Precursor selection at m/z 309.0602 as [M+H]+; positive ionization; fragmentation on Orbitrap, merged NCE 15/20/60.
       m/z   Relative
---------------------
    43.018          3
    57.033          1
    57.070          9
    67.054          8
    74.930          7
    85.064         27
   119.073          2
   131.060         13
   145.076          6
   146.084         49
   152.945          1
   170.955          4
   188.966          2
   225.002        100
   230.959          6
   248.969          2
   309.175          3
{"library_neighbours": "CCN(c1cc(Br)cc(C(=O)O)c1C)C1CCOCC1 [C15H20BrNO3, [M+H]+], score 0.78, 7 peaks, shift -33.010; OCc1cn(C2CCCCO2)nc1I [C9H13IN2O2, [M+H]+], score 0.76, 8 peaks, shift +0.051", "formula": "C14H17BrN2O", "fragments": "225.002 C9H10BrN2+, 146.084 C9H10N2+, 85.064 C5H9O+, 67.054 C5H7+, 57.070 C4H9+", "diagnostic_ions": "57.070 = butyl cation", "smiles": "Cc1cc2c(cnn2C2CCCCO2)c(Br)c1C"}
